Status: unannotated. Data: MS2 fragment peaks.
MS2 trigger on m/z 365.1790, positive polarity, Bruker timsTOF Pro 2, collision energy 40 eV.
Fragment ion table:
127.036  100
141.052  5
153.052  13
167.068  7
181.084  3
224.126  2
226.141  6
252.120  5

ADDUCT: [M+H]+
FORMULA: C18H22F2N4O2
SMILES: Cc1nc(CNC(=O)N2CCC(CCc3ccc(F)cc3F)CC2)no1
